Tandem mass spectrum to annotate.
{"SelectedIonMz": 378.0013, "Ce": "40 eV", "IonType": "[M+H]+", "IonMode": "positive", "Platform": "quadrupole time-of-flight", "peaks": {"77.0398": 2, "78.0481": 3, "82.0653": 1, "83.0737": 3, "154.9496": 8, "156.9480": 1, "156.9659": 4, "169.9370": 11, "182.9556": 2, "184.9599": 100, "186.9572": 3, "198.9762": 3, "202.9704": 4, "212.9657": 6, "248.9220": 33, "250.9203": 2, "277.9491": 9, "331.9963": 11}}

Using [M+H]+, the arithmetic 378.0013 - 1.0073 gives 376.9940 Da for M.
Allowing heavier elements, C13H16BrNO5S fits at +2.0 ppm (RDBE 6).
Explaining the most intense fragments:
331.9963 C12H15BrNO3S+, loss of formic acid (or H2O + CO) (CH2O2)
277.9491 C8H9BrNO3S+, loss of C5H8O2
248.9220 C7H6BrO3S+, loss of C6H11NO2
184.9599 C7H6BrO+, loss of C6H11NO4S
169.9370 C6H3BrO+, loss of C7H14NO4S
Give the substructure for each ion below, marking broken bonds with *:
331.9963 *C1CCCN(S(=O)(=O)c2cc(Br)cc(OC)c2)C1
248.9220 *S(=O)(=O)c1cc(Br)cc(OC)c1
184.9599 *c1cc(Br)cc(OC)c1
169.9370 *Oc1cc(*)cc(Br)c1
Output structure C1(C(=O)O)CCCN(S(=O)(=O)c2cc(Br)cc(OC)c2)C1, formula C13H16BrNO5S.
Be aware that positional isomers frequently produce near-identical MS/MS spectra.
